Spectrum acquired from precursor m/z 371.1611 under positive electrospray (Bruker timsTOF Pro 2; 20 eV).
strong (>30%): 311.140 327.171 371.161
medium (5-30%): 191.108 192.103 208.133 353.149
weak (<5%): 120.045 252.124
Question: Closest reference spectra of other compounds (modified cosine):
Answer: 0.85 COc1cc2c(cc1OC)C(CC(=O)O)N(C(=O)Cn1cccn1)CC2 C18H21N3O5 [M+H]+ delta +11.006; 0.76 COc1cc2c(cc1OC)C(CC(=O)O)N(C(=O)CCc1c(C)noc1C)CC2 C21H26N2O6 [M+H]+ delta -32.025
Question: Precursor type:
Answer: [M+H]+
Question: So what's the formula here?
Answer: C20H22N2O5
Question: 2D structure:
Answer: COc1cc2c(cc1OC)C(CC(=O)O)N(C(=O)Cc1cccnc1)CC2
